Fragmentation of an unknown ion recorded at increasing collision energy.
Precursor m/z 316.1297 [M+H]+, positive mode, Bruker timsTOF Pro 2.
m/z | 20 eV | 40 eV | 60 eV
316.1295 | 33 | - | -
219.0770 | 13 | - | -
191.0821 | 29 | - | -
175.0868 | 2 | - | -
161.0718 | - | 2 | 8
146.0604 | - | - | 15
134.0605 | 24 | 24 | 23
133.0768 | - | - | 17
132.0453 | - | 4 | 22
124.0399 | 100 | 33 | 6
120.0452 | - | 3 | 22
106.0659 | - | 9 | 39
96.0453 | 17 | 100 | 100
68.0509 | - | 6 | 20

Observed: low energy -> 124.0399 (C6H6NO2+) base peak; high energy -> 96.0453 (C5H6NO+) base peak.
Formula: C16H17N3O4
Smiles: CNC(=O)C1CN(C(=O)c2oc(C)nc2C)c2ccccc2O1
